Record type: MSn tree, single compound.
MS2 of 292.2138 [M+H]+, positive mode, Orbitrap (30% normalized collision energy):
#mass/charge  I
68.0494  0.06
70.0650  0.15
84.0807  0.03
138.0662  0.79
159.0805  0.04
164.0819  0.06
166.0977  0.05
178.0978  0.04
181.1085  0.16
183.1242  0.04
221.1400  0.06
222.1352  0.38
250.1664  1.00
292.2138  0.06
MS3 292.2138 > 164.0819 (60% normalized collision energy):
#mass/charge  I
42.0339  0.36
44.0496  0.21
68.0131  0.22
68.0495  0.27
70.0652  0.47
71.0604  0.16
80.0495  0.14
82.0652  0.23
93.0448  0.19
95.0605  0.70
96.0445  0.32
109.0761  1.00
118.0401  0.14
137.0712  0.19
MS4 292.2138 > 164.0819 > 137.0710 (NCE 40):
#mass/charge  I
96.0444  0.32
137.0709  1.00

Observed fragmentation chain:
C15H26N5O+ -(C7H16N2)-> C8H10N3O+ -(CHN)-> C7H9N2O+
FORMULA: C15H25N5O
SMILES: O(c1cc(N2CCN(C3CCNC3)CC2)ncn1)C(C)C
